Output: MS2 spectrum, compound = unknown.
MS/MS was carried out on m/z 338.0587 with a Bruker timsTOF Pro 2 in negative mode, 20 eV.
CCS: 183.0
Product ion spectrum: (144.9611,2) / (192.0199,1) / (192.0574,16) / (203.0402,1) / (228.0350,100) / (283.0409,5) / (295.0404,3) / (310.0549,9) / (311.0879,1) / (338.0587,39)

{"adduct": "[M-H]-", "neutral_mass": "339.0654", "precursor_ion": "C14H14Cl2N5O-", "fragments": "228.0350 C11H12Cl2N-", "formula": "C14H15Cl2N5O", "groups": "amide, benzene ring, piperidine, aryl chloride", "smiles": "N1(C(=O)Cn2cnnn2)CCC(c2ccc(Cl)cc2Cl)CC1"}
